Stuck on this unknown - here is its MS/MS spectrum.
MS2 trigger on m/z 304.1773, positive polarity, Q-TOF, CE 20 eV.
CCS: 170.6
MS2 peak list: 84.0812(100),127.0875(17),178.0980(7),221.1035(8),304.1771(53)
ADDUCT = [M+H]+
FORMULA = C15H21N5O2
SMILES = N1CCCC(n2ccc(C(=O)N(C)Cc3cc(C)on3)n2)C1
